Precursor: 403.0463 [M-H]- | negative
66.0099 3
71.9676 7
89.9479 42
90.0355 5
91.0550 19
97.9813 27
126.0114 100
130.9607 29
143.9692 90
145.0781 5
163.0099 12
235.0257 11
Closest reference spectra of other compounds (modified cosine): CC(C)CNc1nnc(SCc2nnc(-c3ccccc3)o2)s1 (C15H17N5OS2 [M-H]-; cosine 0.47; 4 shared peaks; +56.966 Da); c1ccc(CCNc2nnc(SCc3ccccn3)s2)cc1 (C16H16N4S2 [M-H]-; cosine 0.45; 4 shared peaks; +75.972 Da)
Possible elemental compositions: C18H17ClN4OS2 (+0.9 ppm), C22H16Cl2F2O (-2.6 ppm), C11H19F2N4O4PS2 (-4.4 ppm); 259 CHNOPSFCl formulas within 10 ppm
Formula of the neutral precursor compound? C18H17ClN4OS2
Top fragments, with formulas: 143.9692 C3H2N3S2-, 126.0114 C6H5ClN-, 97.9813 C2N3S-, 91.0550 C7H7-, 71.9676 C2OS-
What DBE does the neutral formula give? 12
Structural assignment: S(CC(=O)Nc1ccccc1Cl)c1nnc(NCCc2ccccc2)s1
Instrument: Bruker timsTOF Pro 2
Energy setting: 60 eV
CCS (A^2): 197.9
